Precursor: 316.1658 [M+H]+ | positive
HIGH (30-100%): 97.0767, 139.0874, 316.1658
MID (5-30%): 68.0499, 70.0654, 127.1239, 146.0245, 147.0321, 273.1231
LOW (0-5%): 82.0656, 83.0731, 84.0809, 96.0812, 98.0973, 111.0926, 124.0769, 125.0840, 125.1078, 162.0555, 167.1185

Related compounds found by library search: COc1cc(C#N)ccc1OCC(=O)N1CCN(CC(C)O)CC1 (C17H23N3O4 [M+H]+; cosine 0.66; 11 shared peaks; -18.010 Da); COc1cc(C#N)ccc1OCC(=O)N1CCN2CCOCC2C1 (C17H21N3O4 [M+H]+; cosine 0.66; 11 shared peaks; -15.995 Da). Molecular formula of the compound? C17H21N3O3. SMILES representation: COc1cc(C#N)ccc1OCC(=O)N1CCN(C2CC2)CC1. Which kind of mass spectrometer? Bruker timsTOF Pro 2. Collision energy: stepped 20/40/60 eV. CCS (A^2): 176.7.
